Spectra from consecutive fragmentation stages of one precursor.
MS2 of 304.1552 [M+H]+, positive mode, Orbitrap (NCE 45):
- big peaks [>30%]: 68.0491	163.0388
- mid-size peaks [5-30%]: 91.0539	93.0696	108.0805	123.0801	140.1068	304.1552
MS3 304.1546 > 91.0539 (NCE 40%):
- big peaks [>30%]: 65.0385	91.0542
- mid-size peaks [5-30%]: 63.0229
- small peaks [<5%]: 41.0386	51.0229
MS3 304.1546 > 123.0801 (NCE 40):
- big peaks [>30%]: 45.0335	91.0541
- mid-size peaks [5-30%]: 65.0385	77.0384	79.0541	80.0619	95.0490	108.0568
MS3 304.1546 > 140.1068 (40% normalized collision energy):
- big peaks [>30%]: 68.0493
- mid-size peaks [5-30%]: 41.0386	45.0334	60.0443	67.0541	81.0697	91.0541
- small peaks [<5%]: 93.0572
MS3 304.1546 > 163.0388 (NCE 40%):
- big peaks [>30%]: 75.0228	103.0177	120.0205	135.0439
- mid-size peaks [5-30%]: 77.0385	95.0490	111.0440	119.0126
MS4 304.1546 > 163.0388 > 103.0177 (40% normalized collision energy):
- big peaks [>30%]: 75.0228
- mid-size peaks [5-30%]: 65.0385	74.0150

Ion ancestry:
C17H22NO4+ -(C10H15NO4)-> C7H7+
C17H22NO4+ -(C9H11NO3)-> C8H11O+
C17H22NO4+ -(C9H8O3)-> C8H14NO+
C17H22NO4+ -(C8H15NO)-> C9H7O3+ -(C2H4O2)-> C7H3O+
formula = C17H21NO4
smiles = COC(=O)c1ccc(C(=O)N2C3CCC2CC(OC)C3)cc1
